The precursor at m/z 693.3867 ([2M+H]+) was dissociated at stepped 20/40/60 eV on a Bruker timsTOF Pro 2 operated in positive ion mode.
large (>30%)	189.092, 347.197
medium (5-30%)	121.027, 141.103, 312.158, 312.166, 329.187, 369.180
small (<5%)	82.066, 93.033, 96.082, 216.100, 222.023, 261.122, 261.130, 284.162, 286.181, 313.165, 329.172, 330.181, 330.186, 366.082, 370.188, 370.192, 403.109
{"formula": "C19H26N2O4", "groups": "amide; alcohol; benzene ring; piperidine", "name": "2-{1-[3-(cyclopentyloxy)benzoyl]-3-hydroxypiperidin-3-yl}acetamide", "smiles": "NC(=O)CC1(O)CCCN(C(=O)c2cccc(OC3CCCC3)c2)C1"}
